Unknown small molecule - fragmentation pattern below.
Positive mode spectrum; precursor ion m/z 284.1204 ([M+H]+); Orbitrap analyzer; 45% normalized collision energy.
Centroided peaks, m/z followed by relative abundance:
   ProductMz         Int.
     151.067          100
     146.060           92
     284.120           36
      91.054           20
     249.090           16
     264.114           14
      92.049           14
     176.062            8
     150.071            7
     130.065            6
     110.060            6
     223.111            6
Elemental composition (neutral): C16H14FN3O
What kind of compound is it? Organoheterocyclic compounds > Diazanaphthalenes > Benzodiazines
2D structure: c1cc2nc(CF)n(-c3ccccc3C)c(=O)c2cc1N
Give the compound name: afloqualone
